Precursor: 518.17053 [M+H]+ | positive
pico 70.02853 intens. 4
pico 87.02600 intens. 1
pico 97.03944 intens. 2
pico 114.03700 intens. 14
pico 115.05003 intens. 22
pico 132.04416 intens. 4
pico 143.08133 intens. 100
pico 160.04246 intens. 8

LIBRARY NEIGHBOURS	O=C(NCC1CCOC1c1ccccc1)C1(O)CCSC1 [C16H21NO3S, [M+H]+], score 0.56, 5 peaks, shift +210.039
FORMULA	C23H27N5O7S
CLASS	Carboxylic acids and derivatives / Amino acids, peptides, and analogues
SMILES	CCN1CCN(C(=O)NC(C(=O)NC2C(=O)N3C2SC(C)(C)C3C(=O)O)c2ccccc2)C(=O)C1=O
NAME	piperacillin
INSTRUMENT	Orbitrap ID-X
COLLISION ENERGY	NCE 60%
